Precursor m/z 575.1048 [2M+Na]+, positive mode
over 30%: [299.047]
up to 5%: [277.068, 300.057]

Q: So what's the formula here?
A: C13H12N2O3S
Q: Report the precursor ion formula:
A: C26H24N4NaO6S2+
Q: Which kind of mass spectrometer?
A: Bruker timsTOF Pro 2
Q: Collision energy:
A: stepped 20/40 eV
Q: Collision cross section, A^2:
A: 228.1
